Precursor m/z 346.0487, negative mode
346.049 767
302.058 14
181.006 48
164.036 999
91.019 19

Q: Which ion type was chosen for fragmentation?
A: [M-H]-
Q: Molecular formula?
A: C17H14ClNO5
Q: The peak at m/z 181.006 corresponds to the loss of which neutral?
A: C8H7NO3
Q: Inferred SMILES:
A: O=C(O)CC(NC(=O)c1ccc2c(c1)OCO2)c1cccc(Cl)c1
Q: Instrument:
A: Bruker timsTOF Pro 2
Q: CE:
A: 20/40/60 eV combined
Q: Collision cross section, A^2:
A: 197.1
